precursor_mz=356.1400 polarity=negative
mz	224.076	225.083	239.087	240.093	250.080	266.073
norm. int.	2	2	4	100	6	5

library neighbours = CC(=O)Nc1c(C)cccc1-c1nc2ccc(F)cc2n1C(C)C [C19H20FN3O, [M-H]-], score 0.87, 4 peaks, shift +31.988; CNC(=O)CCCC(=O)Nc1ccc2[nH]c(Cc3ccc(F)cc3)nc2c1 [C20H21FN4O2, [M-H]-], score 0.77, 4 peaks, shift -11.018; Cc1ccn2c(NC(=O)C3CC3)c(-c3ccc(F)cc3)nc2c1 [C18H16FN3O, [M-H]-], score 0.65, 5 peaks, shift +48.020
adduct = [M-H]-
formula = C19H20FN3O3
fragments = 266.073 C15H9FN3O-; 250.080 C15H9FN3-; 240.093 C14H11FN3-
smiles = COCC(C)(O)C(=O)Nc1ccc2[nH]c(Cc3ccc(F)cc3)nc2c1
name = N-{2-[(4-fluorophenyl)methyl]-1H-1,3-benzodiazol-5-yl}-2-hydroxy-3-methoxy-2-methylpropanamide
instrument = Bruker timsTOF Pro 2
collision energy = 40 eV
ccs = 204.7
